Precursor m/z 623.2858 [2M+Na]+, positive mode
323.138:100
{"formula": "C17H20N2O3", "fragments": "323.138 C17H20N2NaO3+", "instrument": "Bruker timsTOF Pro 2", "collision_energy": "40 eV", "ccs": "251.0"}
